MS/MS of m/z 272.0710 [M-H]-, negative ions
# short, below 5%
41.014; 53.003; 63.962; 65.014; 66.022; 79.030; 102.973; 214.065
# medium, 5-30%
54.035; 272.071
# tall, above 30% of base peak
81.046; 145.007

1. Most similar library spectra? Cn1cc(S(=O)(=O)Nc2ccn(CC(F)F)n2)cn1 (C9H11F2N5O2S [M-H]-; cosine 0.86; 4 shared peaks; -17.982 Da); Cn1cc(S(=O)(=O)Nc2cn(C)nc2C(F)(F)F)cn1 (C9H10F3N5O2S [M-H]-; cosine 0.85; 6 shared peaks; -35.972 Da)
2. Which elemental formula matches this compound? C10H15N3O4S
3. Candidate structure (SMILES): Cn1cc(S(=O)(=O)N(CC(=O)O)CC2CC2)cn1
4. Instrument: Orbitrap ID-X, MSn scans merged into one pseudo-MS2
5. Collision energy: NCE 20/30/40/60 merged
